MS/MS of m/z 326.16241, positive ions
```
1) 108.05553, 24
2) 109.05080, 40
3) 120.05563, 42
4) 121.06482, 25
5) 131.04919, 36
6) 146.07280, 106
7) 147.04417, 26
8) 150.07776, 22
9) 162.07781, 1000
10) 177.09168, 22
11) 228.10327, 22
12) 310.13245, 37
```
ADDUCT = [M+H]+
CANDIDATE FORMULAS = C14H28FNO2S2 (+1.8 ppm), C9H21ClFN9O (+3.0 ppm), C17H19N5O2 (+3.9 ppm); 14 CHNOPSFCl formulas within 5 ppm
FORMULA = C17H19N5O2
PRECURSOR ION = C17H20N5O2+
FRAGMENTS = 310.13245 C16H16N5O2+; 162.07781 C7H8N5+; 146.07280 C10H10O+
GROUPS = methoxy, benzene ring, pyrimidine
SMILES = C1c2cc(OC)c(OC)cc2CCN1c1cc(C)nc2ncnn12
INSTRUMENT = Orbitrap ID-X
COLLISION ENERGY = NCE 60%
